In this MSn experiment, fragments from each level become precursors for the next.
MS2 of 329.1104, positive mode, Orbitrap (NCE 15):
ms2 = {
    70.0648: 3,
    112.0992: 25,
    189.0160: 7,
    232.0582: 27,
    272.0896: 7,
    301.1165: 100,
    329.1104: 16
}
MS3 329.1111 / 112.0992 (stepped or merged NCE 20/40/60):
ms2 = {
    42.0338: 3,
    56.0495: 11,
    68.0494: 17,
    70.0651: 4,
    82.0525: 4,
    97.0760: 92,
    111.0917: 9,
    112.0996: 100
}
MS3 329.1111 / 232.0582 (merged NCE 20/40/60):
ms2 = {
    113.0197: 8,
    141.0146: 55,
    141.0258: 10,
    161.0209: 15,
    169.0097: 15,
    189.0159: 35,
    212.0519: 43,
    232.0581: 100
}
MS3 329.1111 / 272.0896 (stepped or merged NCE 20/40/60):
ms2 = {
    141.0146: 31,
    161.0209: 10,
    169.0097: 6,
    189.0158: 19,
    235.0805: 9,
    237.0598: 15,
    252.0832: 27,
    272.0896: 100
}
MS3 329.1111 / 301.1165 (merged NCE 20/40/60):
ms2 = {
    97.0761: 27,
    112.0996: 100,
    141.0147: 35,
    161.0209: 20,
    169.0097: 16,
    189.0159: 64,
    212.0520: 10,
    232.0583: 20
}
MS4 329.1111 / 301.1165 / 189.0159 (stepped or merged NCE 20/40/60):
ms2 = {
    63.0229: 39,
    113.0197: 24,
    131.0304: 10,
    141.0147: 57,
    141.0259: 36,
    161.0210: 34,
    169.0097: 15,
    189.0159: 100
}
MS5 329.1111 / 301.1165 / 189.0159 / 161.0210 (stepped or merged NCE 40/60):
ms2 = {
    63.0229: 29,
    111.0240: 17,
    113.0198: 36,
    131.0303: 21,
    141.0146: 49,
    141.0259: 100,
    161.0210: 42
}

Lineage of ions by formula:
C15H16F3N2O3+, minus C9H4F3O3 gives C6H12N2+
C15H16F3N2O3+, minus C5H7NO gives C10H9F3NO2+
C15H16F3N2O3+, minus C2H3NO gives C13H13F3NO2+
C15H16F3N2O3+, minus CO gives C14H16F3N2O2+, minus C6H12N2 gives C8H4F3O2+, minus CO gives C7H4F3O+
1. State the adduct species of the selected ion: [M+H]+
2. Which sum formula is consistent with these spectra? C15H15F3N2O3
3. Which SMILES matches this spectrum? O=C(c1cc(O)ccc1C(F)(F)F)N1CCN(C2CC2)C(=O)C1
